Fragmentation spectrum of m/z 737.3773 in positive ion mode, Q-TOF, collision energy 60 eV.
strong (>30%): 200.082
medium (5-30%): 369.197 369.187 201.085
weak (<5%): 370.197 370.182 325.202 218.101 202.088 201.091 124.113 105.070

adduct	[2M+H]+
formula	C20H24N4O3
precursor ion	C40H49N8O6+
fragments	200.082 C11H10N3O+
smiles	c1cc(-n2nc(C)cc2C)ncc1C(=O)N1C(C(=O)O)CC2CCCCC21
